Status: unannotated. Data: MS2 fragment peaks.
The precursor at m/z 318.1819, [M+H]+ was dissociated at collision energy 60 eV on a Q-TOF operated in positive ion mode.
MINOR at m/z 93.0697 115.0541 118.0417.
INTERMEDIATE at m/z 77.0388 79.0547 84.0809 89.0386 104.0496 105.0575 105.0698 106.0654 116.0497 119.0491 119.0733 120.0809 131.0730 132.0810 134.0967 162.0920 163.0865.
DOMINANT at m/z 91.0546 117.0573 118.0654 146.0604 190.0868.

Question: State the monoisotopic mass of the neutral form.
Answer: 317.1739
Question: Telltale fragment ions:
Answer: 77.0388 = phenyl
Question: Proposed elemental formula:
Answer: C17H23N3O3
Question: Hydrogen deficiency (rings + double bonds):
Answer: 8
Question: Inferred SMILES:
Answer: O=C(NC1CCCCNC1=O)c1ccc(N2CCOCC2)cc1
Question: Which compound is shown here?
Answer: 4-(morpholin-4-yl)-N-(2-oxoazepan-3-yl)benzamide
